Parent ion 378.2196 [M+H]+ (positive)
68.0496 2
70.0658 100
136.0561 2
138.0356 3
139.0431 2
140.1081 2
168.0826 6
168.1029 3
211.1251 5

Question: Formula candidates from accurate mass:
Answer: C20H28FN3O3 (+2.3 ppm), C12H27N9O5 (-3.2 ppm), C20H31N3O2S (-3.6 ppm), C14H30F3N3O5 (-3.8 ppm), C25H28FNO (-8.4 ppm); 43 CHNOPSFCl formulas within 10 ppm
Question: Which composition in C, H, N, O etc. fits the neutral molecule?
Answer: C20H28FN3O3
Question: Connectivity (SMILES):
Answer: COc1cc(F)ccc1N1CCN(C(=O)C2CCCN2C(=O)C(C)C)CC1
Question: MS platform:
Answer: Bruker timsTOF Pro 2
Question: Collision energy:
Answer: 60 eV
Question: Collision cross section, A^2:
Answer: 185.5
